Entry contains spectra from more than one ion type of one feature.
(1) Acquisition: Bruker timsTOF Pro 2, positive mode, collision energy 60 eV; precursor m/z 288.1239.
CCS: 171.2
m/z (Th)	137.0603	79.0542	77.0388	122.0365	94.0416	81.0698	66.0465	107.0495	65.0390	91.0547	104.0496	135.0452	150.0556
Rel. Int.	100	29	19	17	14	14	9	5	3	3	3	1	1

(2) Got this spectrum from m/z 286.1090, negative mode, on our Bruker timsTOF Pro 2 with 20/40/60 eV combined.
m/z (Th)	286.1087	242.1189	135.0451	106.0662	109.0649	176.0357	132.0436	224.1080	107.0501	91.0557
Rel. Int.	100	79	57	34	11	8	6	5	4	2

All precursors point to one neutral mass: 287.1166 from 288.1239 as [M+H]+; 287.1163 from 286.1090 as [M-H]-.
Question: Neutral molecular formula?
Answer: C16H17NO4
Question: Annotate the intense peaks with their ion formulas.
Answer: from the [M+H]+ precursor, 137.0603 C8H9O2+; 122.0365 C7H6O2+; 94.0416 C6H6O+; 79.0542 C6H7+; 77.0388 C6H5+
Question: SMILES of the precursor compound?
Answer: CCc1cc(C)c(C(=O)Nc2cc(C(=O)O)ccc2C)o1
Question: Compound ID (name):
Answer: 3-(5-ethyl-3-methylfuran-2-amido)-4-methylbenzoic acid
